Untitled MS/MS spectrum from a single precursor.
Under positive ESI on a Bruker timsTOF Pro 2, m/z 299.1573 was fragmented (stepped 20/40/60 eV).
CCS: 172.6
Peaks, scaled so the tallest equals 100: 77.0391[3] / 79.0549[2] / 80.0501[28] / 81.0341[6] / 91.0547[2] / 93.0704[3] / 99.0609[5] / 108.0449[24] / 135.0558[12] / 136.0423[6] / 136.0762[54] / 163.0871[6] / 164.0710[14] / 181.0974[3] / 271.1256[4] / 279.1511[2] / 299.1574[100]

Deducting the [M+H]+ adduct from the precursor gives 299.1573 - 1.0073 = 298.1500 Da.
Neutral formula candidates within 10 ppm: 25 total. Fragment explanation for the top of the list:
C10H18N8O3 -0.5 ppm, 69%
C15H20F2N2O2 +2.5 ppm, 76%
C14H22N2O5 -9.6 ppm, 69%
For C15H20F2N2O2, m/z 99.0609 corresponds to C6H8F+; C10H18N8O3 offers no such fragment.
Fragment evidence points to C15H20F2N2O2; deviation +2.5 ppm, 6 rings plus double bonds.
Diagnostic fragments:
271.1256 C13H17F2N2O2+, loss of ethylene (C2H4)
164.0710 C9H10NO2+, loss of C6H11F2N
163.0871 C9H11N2O+, loss of C6H10F2O
136.0762 C8H10NO+, loss of C7H11F2NO
135.0558 C7H7N2O+, loss of C8H14F2O
108.0449 C6H6NO+, loss of C9H15F2NO
99.0609 C6H8F+, loss of C9H13FN2O2
Structural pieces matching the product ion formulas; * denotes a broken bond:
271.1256 *Oc1cccc(CC(=O)NC2CCCC(F)(F)C2)n1
164.0710 *C(=O)Cc1cccc(OCC)n1
136.0762 *Cc1cccc(OCC)n1
135.0558 *NC(=O)Cc1cccc(*)n1
Pretty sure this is c1cc(CC(=O)NC2CCCC(F)(F)C2)nc(OCC)c1 - formula checks out as C15H20F2N2O2.
